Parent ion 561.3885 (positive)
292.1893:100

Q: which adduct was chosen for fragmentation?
[2M+Na]+
Provide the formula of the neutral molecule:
C15H27NO3
Which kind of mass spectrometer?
Bruker timsTOF Pro 2
Collision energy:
20/40/60 eV combined
CCS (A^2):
243.4
